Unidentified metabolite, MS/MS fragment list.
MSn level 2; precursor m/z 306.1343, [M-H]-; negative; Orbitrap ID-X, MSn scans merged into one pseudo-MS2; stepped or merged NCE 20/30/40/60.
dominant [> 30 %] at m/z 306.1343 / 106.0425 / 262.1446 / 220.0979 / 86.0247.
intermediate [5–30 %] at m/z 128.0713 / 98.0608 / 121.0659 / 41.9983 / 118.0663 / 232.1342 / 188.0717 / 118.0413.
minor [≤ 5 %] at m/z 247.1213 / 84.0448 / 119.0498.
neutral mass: 307.1420
precursor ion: C16H20NO5-
fragments: 262.1446 C15H20NO3-; 220.0979 C12H14NO3-; 128.0713 C6H10NO2-; 121.0659 C8H9O-; 106.0425 C7H6O-; 98.0608 C5H8NO-; 86.0247 C3H4NO2-; 41.9983 CNO-
neutral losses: CO2 (carbon dioxide) to 262.1446
diagnostic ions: 41.9983 = cyanate
formula: C16H21NO5
rdbe: 7
groups: carboxylic acid; amide; methoxy; benzene ring
smiles: COc1cc(C(=O)O)ccc1CCNC(=O)C1(C)CCCO1
